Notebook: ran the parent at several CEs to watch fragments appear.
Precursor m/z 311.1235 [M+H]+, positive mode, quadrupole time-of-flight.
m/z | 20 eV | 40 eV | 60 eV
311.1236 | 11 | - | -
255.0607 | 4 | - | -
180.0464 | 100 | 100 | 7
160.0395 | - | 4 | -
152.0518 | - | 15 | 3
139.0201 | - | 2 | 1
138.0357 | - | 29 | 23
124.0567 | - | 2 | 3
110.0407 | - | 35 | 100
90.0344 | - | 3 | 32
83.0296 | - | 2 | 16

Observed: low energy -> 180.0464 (C9H7FNO2+) base peak; high energy -> 110.0407 (C6H5FN+) base peak.
FRAGMENTS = 180.0464 C9H7FNO2+, 138.0357 C7H5FNO+, 110.0407 C6H5FN+, 90.0344 C6H4N+
FORMULA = C15H19FN2O2S
SMILES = CC(=O)Nc1cc(C(=O)N2CCSC(C)C2C)ccc1F
